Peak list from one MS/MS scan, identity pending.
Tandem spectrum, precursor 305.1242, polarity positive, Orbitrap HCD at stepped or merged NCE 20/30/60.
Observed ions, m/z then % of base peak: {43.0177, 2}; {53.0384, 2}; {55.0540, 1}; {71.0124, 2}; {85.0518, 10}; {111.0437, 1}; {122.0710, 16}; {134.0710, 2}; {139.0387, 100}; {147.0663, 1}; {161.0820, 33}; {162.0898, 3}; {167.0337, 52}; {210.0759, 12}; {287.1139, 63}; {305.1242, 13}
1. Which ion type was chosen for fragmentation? [M+H]+
2. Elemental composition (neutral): C14H16N4O4
3. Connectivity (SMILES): O(CC(=O)NCCNc1ncccn1)c1coc(C)cc1=O
